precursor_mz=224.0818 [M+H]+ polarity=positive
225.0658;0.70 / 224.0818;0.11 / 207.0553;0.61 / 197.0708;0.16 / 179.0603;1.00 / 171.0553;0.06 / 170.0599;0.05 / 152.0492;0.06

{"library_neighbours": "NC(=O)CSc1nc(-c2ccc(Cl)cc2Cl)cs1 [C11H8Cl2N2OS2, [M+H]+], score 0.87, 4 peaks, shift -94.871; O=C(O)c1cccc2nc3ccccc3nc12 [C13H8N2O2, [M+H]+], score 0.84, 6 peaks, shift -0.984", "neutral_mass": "223.0746", "candidate_formulas": "C13H9N3O (-0.2 ppm), C5H11ClFN7 (-1.5 ppm)", "formula": "C13H9N3O", "class": "Organoheterocyclic compounds > Diazanaphthalenes", "np_class": "Alkaloids; Anthranilic acid alkaloids; Phenazine alkaloids", "groups": "amide, benzene ring", "name": "phenazine-1-carboxamide", "smiles": "NC(=O)c1cccc2nc3ccccc3nc12", "instrument": "Orbitrap ID-X", "collision_energy": "merged NCE 20/45/60"}
